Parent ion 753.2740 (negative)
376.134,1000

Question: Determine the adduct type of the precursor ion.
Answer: [2M-H]-
Question: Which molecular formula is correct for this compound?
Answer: C18H23N3O4S
Question: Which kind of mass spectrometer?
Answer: Bruker timsTOF Pro 2
Question: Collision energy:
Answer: 20 eV
Question: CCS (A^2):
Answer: 261.0
